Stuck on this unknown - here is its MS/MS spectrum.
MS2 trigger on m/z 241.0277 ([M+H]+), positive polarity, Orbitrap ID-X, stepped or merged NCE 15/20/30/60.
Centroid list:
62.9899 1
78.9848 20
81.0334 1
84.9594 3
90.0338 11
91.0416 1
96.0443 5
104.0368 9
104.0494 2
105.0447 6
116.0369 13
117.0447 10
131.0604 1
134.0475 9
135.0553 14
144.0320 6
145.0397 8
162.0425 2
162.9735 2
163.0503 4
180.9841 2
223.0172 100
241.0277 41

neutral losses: H2O (water) to 223.0172
formula: C9H8N2O4S
smiles: CS(=O)(=O)c1nc(C(=O)O)c2ccccn12
